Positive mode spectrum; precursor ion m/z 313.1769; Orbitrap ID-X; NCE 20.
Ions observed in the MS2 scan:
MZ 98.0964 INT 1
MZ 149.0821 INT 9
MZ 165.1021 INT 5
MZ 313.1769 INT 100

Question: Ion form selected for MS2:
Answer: [M+H]+
Question: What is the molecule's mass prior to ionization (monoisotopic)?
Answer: 312.1699
Question: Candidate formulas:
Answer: C16H20N6O (-0.8 ppm), C18H23F3O (-1.5 ppm), C13H29O6P (-1.8 ppm), C15H24N2O5 (+3.5 ppm), C13H26F2N2O2S (+4.2 ppm); 15 CHNOPSFCl formulas within 5 ppm
Question: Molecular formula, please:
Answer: C16H20N6O
Question: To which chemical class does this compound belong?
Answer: Piperidines / N-acylpiperidines
Question: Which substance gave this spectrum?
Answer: Tofacitinib
Question: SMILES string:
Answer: CC1CCN(C(=O)CC#N)CC1N(C)c1ncnc2[nH]ccc12
